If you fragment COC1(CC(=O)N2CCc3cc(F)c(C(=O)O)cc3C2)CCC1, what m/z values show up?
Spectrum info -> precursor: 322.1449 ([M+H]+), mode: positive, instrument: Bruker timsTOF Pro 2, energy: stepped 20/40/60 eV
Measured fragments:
103.055:8[C8H7+] 109.045:7[C7H6F+] 115.055:34[C9H7+] 130.066:16[C9H8N+] 133.045:18[C9H6F+] 134.043:9 135.059:28[C9H8F+] 140.050:10[C10H6N+] 160.056:59[C10H7FN+] 178.067:13[C10H9FNO+] 179.053:10 194.062:11[C10H9FNO2+] 222.057:72[C11H9FNO3+] 290.119:100[C16H17FNO3+] 322.145:6[C17H21FNO4+]
Ion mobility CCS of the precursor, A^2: 177.8
